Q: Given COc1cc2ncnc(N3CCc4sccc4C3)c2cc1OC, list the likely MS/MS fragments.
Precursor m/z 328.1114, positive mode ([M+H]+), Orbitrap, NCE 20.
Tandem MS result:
328.111 100 C17H18N3O2S+
218.092 29 C11H12N3O2+
199.979 10
98.096 5
